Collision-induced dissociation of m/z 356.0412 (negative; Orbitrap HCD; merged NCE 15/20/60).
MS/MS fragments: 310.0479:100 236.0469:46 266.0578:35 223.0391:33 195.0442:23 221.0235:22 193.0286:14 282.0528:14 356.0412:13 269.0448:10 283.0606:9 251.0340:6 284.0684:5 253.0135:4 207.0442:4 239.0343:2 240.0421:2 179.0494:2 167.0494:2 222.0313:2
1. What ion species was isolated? [M-H]-
2. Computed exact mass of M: 357.0485
3. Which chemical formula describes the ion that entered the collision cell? C17H10NO8-
4. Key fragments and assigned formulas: 310.0479 C17H10O6-, 266.0578 C16H10O4-, 236.0469 C15H8O3-
5. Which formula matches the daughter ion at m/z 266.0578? C16H10O4-
6. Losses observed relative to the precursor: NO2 (a nitro radical) to 310.0479
7. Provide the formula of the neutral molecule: C17H11NO8
8. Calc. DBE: 13
9. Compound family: Phenanthrenes and derivatives
10. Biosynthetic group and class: Alkaloids > Tyrosine alkaloids > Aporphine alkaloids
11. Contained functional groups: carboxylic acid, phenol, methoxy, nitro, benzene ring
12. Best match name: Aristolochic acid d
13. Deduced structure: COc1cc(O)cc2c1cc([N+](=O)[O-])c1c(C(=O)O)cc3c(c12)OCO3
